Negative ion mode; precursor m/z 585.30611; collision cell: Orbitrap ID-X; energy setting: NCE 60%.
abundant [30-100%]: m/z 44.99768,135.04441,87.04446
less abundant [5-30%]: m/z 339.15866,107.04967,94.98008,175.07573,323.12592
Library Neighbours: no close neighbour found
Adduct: [M+HCOO]-
Formula: C32H44O7
Fragments: 135.04441 C8H7O2-, 87.04446 C4H7O2-, 44.99768 CHO2-
Class: Lipids and lipid-like molecules > Steroids and steroid derivatives > Pregnane steroids
Name: Ciclesonide
Smiles: CC(C)C(=O)OCC(=O)C12OC(C3CCCCC3)OC1CC1C3CCC4=CC(=O)C=CC4(C)C3C(O)CC12C
